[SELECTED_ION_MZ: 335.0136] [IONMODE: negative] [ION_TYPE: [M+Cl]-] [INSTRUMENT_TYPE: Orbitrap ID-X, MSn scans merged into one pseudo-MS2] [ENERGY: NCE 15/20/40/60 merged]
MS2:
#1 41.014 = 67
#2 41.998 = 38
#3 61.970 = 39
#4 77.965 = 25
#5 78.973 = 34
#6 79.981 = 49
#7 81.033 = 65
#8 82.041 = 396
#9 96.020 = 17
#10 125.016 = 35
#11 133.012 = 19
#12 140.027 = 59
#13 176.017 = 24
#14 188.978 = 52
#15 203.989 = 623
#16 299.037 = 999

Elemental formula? C11H13ClN4O2S. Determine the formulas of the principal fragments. 299.037 C11H12ClN4O2S-, 203.989 C7H7ClNO2S-, 82.041 C3H4N3-. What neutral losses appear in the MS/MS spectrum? ClH (hydrogen chloride) to 299.037. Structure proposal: Cc1ccc(Cl)cc1S(=O)(=O)NCCc1ncn[nH]1.
